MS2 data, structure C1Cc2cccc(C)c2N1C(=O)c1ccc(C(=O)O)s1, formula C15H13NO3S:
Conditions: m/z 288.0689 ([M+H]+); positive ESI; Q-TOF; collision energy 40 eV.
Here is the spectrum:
dominant (>30%):
154.9801 [C6H3O3S+]
intermediate (5-30%):
156.9768; 110.9902 [C5H3OS+]
minor (<5%):
142.0651 [C10H8N+]; 134.0969 [C9H12N+]; 133.0883 [C9H11N+]; 132.0811 [C9H10N+]; 82.9951 [C4H3S+]
